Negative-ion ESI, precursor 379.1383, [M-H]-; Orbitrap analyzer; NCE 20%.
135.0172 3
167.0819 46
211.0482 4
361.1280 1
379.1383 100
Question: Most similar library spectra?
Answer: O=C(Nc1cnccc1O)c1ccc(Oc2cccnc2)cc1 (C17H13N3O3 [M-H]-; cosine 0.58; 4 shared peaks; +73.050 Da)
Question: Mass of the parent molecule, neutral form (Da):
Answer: 380.1460
Question: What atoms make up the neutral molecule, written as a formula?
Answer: C18H19F3N4O2
Question: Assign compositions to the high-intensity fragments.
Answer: 211.0482 C10H6F3N2-; 167.0819 C8H11N2O2-; 135.0172 C4H2F3N2-
Question: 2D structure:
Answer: CNC(=O)C1(NC(=O)c2cccc(-n3nccc3C(F)(F)F)c2)CCCC1
